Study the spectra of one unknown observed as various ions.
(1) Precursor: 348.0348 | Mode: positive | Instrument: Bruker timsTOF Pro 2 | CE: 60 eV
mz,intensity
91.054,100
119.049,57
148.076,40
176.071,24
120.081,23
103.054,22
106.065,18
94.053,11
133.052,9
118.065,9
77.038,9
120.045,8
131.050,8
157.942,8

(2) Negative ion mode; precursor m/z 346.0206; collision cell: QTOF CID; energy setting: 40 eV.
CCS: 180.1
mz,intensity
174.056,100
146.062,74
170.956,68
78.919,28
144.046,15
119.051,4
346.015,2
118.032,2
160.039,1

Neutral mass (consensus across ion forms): 347.0275 from 348.0348 as [M+H]+; 347.0279 from 346.0206 as [M-H]-
Question: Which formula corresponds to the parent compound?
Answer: C15H14BrN3O2
Question: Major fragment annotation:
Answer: from the [M-H]- precursor, 174.056 C10H8NO2-, 170.956 C5H4BrN2-, 146.062 C9H8NO-, 144.046 C9H6NO-, 78.919 Br-
Question: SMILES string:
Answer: CC(Nc1ccc(Br)cn1)c1ccc2c(c1)NC(=O)CO2
